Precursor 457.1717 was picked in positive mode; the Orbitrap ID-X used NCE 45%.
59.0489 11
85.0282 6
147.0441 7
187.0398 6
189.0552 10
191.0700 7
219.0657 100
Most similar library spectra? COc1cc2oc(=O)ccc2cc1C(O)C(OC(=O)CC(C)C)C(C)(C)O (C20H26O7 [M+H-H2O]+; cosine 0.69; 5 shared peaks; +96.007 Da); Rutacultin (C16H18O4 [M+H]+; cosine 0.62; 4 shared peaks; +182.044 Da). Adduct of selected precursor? [M+H]+. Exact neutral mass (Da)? 456.1632. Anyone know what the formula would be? C21H28O11. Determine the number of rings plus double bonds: 8. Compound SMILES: OC(C(OC1OC(CO)C(O)C(O)C1O)c1cc2ccc(=O)oc2cc1OC)C(C)(C)O.
